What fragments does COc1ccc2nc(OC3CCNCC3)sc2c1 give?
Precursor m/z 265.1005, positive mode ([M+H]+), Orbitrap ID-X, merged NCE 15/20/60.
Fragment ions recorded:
strong (>30%): 55.0539 [C4H7+] 84.0803 [C5H10N+]
medium (5-30%): 56.0492 [C3H6N+]
weak (<5%): 42.0336 [C2H4N+]
